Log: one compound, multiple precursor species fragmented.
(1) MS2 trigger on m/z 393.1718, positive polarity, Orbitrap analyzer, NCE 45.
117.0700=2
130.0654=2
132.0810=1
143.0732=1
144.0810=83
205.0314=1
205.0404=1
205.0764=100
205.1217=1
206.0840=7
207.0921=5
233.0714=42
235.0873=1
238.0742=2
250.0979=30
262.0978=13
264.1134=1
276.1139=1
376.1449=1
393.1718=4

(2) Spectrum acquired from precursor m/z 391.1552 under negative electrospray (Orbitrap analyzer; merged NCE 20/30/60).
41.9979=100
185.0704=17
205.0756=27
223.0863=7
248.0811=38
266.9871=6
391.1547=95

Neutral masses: 392.1645 from 393.1718 as [M+H]+; 392.1625 from 391.1552 as [M-H]-.
Deduce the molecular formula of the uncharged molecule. C25H20N4O
Determine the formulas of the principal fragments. from the [M+H]+ precursor, 262.0978 C16H12N3O+, 250.0979 C15H12N3O+, 233.0714 C15H9N2O+, 205.0764 C14H9N2+, 144.0810 C10H10N+
Which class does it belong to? Quinoline carboxamides
Can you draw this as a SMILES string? O=C(NCCc1c[nH]c2ccccc12)c1cc(-c2ccccn2)nc2ccccc12
